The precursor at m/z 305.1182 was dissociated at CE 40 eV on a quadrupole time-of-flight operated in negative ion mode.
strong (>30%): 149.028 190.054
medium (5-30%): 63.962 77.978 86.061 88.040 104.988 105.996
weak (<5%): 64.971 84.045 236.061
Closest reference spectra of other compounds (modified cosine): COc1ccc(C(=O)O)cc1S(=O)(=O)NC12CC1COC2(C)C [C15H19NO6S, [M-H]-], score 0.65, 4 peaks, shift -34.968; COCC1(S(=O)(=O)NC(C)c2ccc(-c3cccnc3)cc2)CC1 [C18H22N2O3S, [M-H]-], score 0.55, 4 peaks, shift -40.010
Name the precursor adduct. [M-H]-
Formulas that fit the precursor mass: C12H19F5O3 (+0.1 ppm), C12H22N2O5S (+1.7 ppm), C13H23O6P (+7.4 ppm), C8H16ClFN10 (+7.4 ppm), C16H14N6O (+8.4 ppm); 42 CHNOPSFCl formulas within 10 ppm
Neutral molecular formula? C12H22N2O5S
What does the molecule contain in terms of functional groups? amide, sulfonamide, morpholine
Output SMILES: CC(NS(=O)(=O)CC1CCOC1)C(=O)N1CCOCC1
